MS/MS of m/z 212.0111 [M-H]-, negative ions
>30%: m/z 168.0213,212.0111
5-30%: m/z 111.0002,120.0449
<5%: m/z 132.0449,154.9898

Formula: C9H8ClNO3
Fragments: 168.0213 C8H7ClNO-, 132.0449 C8H6NO-, 120.0449 C7H6NO-, 111.0002 C6H4Cl-
Class: Organic acids and derivatives / Carboxylic acids and derivatives
Smiles: O=C(O)CNC(=O)c1ccc(Cl)cc1
Instrument: Orbitrap ID-X
Collision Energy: NCE 20%
